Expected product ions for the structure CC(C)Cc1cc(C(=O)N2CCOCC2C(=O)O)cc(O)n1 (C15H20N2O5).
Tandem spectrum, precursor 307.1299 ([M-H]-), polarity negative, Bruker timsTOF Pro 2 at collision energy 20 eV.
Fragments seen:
M/Z	Abund (%)	label
150.093	14.6	C9H12NO-
194.082	100.0
233.130	2.5	C13H17N2O2-
263.141	46.9	C14H19N2O3-
307.131	19.1	C15H19N2O5-
Ion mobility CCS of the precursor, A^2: 173.9
